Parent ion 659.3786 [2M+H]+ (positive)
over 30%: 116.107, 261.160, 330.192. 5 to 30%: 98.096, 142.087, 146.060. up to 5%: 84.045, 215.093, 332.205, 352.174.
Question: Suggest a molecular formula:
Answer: C17H23N5O2
Question: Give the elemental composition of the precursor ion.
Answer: C34H47N10O4+
Question: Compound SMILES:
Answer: CC1CN(C(=O)NCc2ccc(Cn3cncn3)cc2)CC(C)O1
Question: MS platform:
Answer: Bruker timsTOF Pro 2
Question: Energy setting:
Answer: stepped 20/40/60 eV
Question: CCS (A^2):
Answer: 256.9
